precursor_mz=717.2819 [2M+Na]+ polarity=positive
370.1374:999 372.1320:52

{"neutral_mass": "347.1468", "formula": "C18H22FN3OS", "precursor_ion": "C36H44F2N6NaO2S2+", "instrument": "Bruker timsTOF Pro 2", "collision_energy": "stepped 20/40/60 eV", "ccs": "240.3"}
